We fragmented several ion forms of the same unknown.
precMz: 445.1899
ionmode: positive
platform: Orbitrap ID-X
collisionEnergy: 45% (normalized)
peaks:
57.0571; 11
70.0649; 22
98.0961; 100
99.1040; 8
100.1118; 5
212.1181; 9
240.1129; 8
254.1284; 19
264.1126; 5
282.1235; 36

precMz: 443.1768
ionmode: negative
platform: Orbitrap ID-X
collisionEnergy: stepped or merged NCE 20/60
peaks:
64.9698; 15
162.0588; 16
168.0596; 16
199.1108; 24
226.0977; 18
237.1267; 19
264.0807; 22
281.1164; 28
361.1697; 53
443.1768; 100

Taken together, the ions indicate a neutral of 444.1826 from 445.1899 as [M+H]+; 444.1841 from 443.1768 as [M-H]-.
{"formula": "C22H28N4O4S", "fragments": "from the [M-H]- precursor, 361.1697 C18H25N4O2S-; 264.0807 C12H14N3O2S-; 226.0977 C13H12N3O-; 162.0588 C6H12NO2S-; 64.9698 HO2S-", "smiles": "CCc1nn2c(c1-c1ccc(C)c(S(=O)(=O)N3CCCCCC3)c1)NC(=O)CCC2=O", "name": "3-[3-(AZEPANE-1-SULFONYL)-4-METHYLPHENYL]-2-ETHYL-4H,5H,6H,7H,8H-PYRAZOLO[1,5-A][1,3]DIAZEPINE-5,8-DIONE"}
